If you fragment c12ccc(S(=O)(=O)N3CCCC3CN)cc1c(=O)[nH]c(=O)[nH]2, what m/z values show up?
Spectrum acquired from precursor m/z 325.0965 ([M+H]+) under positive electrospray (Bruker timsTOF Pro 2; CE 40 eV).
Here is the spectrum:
84.0809, 20 C5H10N+ / 106.0292, 9 / 133.0398, 6 C7H5N2O+ / 134.0241, 12 / 161.0351, 100 C8H5N2O2+ / 177.0303, 32 / 224.9973, 37 C8H5N2O4S+
